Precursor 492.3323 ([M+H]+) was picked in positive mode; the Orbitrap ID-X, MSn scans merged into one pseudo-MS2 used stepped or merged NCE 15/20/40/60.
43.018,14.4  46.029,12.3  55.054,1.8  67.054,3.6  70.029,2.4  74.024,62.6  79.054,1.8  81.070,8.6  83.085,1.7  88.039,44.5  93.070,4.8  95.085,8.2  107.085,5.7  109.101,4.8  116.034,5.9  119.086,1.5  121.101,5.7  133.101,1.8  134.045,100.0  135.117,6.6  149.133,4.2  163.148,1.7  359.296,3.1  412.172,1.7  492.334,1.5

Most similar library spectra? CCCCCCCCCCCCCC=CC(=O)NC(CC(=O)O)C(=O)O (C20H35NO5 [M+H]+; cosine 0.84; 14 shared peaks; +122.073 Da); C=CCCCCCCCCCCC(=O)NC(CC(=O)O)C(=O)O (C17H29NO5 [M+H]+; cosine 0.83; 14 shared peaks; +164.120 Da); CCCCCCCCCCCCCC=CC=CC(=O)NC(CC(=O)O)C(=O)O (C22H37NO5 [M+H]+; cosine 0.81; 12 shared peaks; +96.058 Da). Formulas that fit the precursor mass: C28H45NO6 (+0.7 ppm), C21H45N7O4S (-0.7 ppm), C21H43ClFN9O (-2.6 ppm); 29 CHNOPSFCl formulas within 5 ppm. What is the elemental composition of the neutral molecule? C28H45NO6. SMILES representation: CC(CCC(=O)O)C1CCC2C3CCC4CC(OC(=O)C(N)CC(=O)O)CCC4(C)C3CCC12C. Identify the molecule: alpha-2,3-sialyltransferase-IN-1.
